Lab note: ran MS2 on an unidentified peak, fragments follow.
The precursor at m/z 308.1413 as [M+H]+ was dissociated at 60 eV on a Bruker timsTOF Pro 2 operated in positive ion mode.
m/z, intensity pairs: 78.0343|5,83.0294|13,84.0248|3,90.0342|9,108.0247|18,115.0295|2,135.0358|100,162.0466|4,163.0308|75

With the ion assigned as [M+H]+, the free molecule has mass 308.1413 - 1.0073 = 307.1340.
With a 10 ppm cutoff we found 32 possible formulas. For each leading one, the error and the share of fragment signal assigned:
C16H22NO3P +1.0 ppm, 85%
C15H18FN3O3 +2.6 ppm, 100%
C15H21N3O2S -4.6 ppm, 91%
C13H15F2N7 -5.5 ppm, 67%
C9H19FN7O2P +6.0 ppm, 64%
Fragment-based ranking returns C15H18FN3O3; error = +2.6 ppm, RDBE = 8.
What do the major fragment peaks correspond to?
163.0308 C8H4FN2O+, loss of C7H15NO2
162.0466 C8H5FN3+, loss of C7H14O3
135.0358 C7H4FN2+, loss of C8H15NO3
90.0342 C6H4N+, loss of C9H15FN2O3
78.0343 C5H4N+, loss of C10H15FN2O3
Verdict: methyl 3-(1-{3-fluoroimidazo[1,2-a]pyridin-2-yl}-N-(propan-2-yl)formamido)propanoate, formula C15H18FN3O3, SMILES COC(=O)CCN(C(=O)c1nc2ccccn2c1F)C(C)C.
